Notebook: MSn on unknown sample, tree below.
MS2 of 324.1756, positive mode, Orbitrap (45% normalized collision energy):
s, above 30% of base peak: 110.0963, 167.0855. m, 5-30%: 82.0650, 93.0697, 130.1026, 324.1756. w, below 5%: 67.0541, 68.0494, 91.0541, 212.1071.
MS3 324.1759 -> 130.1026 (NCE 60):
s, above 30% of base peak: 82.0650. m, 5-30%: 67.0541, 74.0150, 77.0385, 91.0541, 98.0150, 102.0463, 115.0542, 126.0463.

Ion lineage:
C21H23FNO+ -(C14H10O)-> C7H13FN+
{"adduct": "[M+H]+", "formula": "C21H22FNO", "smiles": "O=C(Cc1ccc(-c2ccccc2)cc1)N1C2CCC1CC(F)C2"}
